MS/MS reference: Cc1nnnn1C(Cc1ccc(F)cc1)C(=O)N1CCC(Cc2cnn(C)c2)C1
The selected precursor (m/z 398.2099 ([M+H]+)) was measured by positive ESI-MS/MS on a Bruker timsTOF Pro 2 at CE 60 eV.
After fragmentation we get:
30-100%: 95.061. 5-30%: 94.066	103.055	109.046	121.077	123.061	133.077	135.093	146.042	149.108	162.060	192.114.
